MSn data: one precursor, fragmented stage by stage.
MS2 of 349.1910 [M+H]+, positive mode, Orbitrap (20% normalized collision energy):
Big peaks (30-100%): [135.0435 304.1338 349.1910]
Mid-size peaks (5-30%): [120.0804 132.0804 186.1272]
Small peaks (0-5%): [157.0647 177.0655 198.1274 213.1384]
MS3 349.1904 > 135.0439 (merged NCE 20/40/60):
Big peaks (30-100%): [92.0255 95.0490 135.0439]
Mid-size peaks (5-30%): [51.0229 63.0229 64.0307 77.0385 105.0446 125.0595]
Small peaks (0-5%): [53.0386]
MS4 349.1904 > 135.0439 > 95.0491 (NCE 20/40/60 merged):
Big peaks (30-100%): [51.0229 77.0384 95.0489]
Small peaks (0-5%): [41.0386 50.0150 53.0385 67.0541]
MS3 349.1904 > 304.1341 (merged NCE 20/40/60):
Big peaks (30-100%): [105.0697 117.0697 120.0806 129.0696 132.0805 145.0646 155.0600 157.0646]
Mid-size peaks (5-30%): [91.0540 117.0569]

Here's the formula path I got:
C22H25N2O2+ -(C14H18N2)-> C8H7O2+ -(C2O)-> C6H7O+
C22H25N2O2+ -(C2H7N)-> C20H18NO2+
1. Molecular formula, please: C22H24N2O2
2. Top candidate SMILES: c1ccc2c3c(cn2CCC)CCN(C(=O)c2ccc(OC)cc2)Cc13
